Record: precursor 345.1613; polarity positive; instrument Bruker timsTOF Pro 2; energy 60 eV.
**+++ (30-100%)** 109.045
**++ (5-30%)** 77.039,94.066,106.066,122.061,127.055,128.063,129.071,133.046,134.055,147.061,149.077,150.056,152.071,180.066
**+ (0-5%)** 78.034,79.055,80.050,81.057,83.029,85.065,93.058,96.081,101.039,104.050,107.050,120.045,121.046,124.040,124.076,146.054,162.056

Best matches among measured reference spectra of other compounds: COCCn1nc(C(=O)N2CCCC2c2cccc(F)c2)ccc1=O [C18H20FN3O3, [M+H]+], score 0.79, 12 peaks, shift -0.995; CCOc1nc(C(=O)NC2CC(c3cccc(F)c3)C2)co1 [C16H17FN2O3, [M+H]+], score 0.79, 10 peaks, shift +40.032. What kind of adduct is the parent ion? [M+H]+. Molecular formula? C19H21FN2O3. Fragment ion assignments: 149.077 C10H10F+; 128.063 C10H8+; 109.045 C7H6F+. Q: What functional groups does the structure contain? amide, benzene ring, pyrrolidine, aryl fluoride. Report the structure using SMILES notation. O=C(c1coc(C2CCOCC2)n1)N1CCCC1c1cccc(F)c1.
